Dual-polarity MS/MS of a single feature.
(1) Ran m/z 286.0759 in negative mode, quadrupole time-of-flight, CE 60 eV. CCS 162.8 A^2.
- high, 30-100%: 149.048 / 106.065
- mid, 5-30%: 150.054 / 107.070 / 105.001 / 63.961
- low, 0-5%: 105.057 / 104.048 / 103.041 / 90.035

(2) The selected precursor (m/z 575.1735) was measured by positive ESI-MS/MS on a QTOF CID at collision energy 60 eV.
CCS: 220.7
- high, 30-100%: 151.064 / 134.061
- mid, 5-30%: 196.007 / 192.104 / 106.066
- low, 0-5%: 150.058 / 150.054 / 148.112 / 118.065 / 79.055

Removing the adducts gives 287.0832 from 286.0759 as [M-H]-, 287.0831 from 575.1735 as [2M+H]+.
Q: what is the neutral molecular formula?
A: C12H17NO5S
Q: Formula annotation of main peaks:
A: from the [2M+H]+ precursor, 196.007 C8H6NO3S+; 134.061 C8H8NO+; 106.066 C7H8N+; 79.055 C6H7+
Q: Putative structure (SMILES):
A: COC(C)CS(=O)(=O)Nc1ccc(C(=O)O)cc1C
